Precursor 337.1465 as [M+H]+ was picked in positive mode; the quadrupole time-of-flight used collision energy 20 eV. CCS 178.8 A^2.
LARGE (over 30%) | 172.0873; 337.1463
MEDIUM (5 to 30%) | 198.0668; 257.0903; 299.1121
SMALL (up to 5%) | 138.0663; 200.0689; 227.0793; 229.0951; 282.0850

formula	C19H17FN4O
smiles	O=C(NCCc1ccc(F)cc1)Nc1ccc(-c2ccccc2)nn1
